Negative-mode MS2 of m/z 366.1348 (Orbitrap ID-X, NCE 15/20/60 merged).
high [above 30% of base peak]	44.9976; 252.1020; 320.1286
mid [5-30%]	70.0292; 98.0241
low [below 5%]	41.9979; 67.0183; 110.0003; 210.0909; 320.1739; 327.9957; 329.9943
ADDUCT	[M+HCOO]-
FORMULA	C20H19NO3
FRAGMENTS	320.1286 C20H18NO3-; 252.1020 C16H14NO2-; 98.0241 C4H4NO2-
GROUPS	amide, alcohol, benzene ring, furan
SMILES	CC(O)(CNC(=O)c1ccc(-c2ccccc2)cc1)c1ccco1
